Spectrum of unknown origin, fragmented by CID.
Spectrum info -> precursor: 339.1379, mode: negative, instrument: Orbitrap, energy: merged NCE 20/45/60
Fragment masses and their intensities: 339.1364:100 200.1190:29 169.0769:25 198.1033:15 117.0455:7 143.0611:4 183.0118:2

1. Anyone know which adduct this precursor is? [M-H]-
2. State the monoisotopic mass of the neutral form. 340.1455
3. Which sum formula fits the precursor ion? C19H20ClN4-
4. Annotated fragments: 200.1190 C12H14N3-, 198.1033 C12H12N3-, 169.0769 C11H9N2-, 143.0611 C9H7N2-, 117.0455 C7H5N2-
5. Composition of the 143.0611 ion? C9H7N2-
6. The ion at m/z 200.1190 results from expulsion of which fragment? C7H6ClN
7. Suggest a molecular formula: C19H21ClN4
8. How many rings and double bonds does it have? 11
9. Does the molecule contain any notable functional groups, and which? secondary amine, aniline nitrogen, benzene ring, piperidine, aryl chloride
10. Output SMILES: Clc1cccc(CN=C2Nc3ccccc3NC23CCNCC3)c1
11. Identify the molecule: Liproxstatin-1
